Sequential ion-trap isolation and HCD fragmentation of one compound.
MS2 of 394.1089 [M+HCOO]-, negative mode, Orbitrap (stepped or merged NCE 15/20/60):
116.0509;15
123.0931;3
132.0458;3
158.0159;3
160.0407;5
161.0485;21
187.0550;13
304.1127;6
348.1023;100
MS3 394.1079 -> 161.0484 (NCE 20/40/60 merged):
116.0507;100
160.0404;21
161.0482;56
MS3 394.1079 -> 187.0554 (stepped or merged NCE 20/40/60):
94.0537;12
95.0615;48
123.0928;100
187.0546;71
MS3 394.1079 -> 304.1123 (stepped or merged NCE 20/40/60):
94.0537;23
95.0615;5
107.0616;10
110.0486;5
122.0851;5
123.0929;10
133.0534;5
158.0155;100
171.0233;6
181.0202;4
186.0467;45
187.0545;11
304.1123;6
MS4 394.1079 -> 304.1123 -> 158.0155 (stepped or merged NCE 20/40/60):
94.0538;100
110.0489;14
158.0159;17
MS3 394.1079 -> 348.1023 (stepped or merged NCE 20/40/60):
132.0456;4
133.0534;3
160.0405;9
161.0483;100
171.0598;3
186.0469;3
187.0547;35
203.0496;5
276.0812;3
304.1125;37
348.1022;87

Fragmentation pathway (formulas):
C17H20N3O6S- -(C8H13N2O4S)-> C9H7NO2-
C17H20N3O6S- -(C2H2O4)-> C15H18N3O2S- -(C10H12N)-> C5H6N2O2S-
C17H20N3O6S- -(CH2O2)-> C16H18N3O4S-
Which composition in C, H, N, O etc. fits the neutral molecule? C16H19N3O4S. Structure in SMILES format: CCn1nc(C)c(S(=O)(=O)N2CCc3cc(C(=O)O)ccc32)c1C. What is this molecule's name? 1-[(1-ethyl-3,5-dimethyl-1H-pyrazol-4-yl)sulfonyl]-2,3-dihydro-1H-indole-5-carboxylic acid.
